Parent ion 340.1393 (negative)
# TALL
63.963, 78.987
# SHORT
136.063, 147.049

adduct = [M-H]-
candidate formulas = C11H24ClN5O5 (-0.1 ppm), C10H24N5O6P (+0.5 ppm), C17H24FNO3S (+1.4 ppm), C15H26F3NS2 (+2.1 ppm), C16H27Cl2F2N (-6.7 ppm); 45 CHNOPSFCl formulas within 10 ppm
formula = C17H24FNO3S
groups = amide, sulfone, benzene ring, aryl fluoride
smiles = CC(C)(CNC(=O)CS(=O)(=O)C1CCCC1)c1ccc(F)cc1
instrument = Bruker timsTOF Pro 2
collision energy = 60 eV
ccs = 180.7
